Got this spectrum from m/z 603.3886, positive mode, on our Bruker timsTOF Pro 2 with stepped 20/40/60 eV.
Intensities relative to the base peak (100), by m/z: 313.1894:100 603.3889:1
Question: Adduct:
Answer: [2M+Na]+
Question: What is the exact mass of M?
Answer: 290.1994
Question: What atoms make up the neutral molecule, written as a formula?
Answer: C17H26N2O2
